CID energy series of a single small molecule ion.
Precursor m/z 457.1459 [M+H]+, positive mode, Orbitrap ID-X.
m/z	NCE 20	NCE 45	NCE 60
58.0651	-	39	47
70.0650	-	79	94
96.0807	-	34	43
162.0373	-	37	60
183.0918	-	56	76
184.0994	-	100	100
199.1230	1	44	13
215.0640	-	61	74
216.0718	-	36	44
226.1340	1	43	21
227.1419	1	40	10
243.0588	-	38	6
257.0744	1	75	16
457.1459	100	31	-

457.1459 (C23H26ClN4O2S+) is most intense at low collision energy but is overtaken by 184.0994 (C12H12N2+) at high collision energy.
fragments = 257.0744 C14H13N2OS+; 243.0588 C13H11N2OS+; 226.1340 C14H16N3+; 216.0718 C12H12N2S+; 215.0640 C12H11N2S+; 199.1230 C13H15N2+; 184.0994 C12H12N2+; 183.0918 C12H11N2+
formula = C23H25ClN4O2S
smiles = COc1ccc(NC(=O)CSC2=NC3(CCN(C)CC3)N=C2c2ccccc2)cc1Cl
